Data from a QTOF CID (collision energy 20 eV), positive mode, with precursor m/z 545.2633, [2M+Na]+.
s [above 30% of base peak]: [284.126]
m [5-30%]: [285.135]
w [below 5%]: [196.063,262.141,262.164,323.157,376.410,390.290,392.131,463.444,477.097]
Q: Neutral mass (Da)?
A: 261.1365
Q: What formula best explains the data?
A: C15H19NO3
Q: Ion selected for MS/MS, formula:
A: C30H38N2NaO6+
